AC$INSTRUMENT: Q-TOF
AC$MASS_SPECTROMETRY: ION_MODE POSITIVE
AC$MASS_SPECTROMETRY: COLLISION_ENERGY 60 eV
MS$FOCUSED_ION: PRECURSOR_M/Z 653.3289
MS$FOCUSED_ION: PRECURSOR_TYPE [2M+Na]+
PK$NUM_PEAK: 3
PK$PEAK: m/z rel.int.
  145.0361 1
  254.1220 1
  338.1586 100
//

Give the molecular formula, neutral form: C16H21N5O2. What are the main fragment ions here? 338.1586 C16H21N5NaO2+.
